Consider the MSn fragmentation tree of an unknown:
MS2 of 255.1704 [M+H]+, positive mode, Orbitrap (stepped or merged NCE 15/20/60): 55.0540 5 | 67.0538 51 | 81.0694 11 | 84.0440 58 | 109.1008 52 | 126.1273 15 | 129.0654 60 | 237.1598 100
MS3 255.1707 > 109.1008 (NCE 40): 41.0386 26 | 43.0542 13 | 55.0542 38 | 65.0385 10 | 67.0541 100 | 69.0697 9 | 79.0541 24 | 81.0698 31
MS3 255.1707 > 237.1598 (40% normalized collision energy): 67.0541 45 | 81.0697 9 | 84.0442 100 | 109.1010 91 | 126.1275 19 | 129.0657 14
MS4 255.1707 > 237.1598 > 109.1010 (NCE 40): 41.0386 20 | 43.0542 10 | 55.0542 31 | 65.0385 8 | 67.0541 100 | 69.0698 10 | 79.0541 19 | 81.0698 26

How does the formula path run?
C13H23N2O3+ -(C5H10N2O3)-> C8H13+
C13H23N2O3+ -(H2O)-> C13H21N2O2+ -(C5H8N2O2)-> C8H13+
Formula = C13H22N2O3
Smiles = CC1CCCC(O)(CNC(=O)C2CCC(=O)N2)C1
